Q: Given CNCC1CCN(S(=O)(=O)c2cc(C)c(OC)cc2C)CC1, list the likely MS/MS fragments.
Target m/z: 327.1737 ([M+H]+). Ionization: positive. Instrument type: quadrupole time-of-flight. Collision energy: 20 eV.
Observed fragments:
135.081 (I=7) [C9H11O+] | 151.076 (I=2) | 199.043 (I=29) [C9H11O3S+] | 296.133 (I=100) [C15H22NO3S+] | 327.174 (I=45) [C16H27N2O3S+]
Ion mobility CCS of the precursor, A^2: 179.3
